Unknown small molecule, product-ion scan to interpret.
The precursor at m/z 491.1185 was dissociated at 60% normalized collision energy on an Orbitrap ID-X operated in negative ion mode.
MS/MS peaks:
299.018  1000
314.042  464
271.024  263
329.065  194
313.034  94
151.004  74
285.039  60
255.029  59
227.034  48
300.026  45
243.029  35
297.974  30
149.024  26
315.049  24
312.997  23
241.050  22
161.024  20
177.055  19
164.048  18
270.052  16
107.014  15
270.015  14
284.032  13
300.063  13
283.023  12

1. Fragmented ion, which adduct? [M-H]-
2. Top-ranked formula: C23H24O12
3. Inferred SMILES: COc1cc(-c2cc(=O)c3c(OC4OC(CO)C(O)C(O)C4O)cc(O)cc3o2)cc(OC)c1O
4. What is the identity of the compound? Tricin 5-glucoside
5. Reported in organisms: Oryza sativa, Vellozia lilacina, Vellozia glabra, Vellozia epidendroides and 4 more
